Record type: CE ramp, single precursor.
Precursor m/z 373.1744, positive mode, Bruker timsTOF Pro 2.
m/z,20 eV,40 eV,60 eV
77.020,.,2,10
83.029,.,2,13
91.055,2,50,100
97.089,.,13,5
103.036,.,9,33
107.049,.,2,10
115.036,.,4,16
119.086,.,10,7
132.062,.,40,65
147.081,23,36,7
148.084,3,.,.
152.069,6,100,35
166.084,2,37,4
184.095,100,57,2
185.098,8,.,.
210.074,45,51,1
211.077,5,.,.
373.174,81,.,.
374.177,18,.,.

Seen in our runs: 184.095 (C7H13F3NO+) tops the low-energy scan, 91.055 (C7H7+) tops the high-energy scan.
Adduct	[M+H]+
Fragments	210.074 C8H11F3NO2+; 184.095 C7H13F3NO+; 166.084 C7H11F3N+; 152.069 C6H9F3N+; 132.062 C6H8F2N+; 119.086 C9H11+; 115.036 C6H5F2+; 103.036 C5H5F2+
Formula	C18H23F3N2O3
Smiles	COC1(C(F)(F)F)CCN(C(=O)NC(C)C2COc3ccccc32)CC1
Name	N-[1-(2,3-dihydro-1-benzofuran-3-yl)ethyl]-4-methoxy-4-(trifluoromethyl)piperidine-1-carboxamide
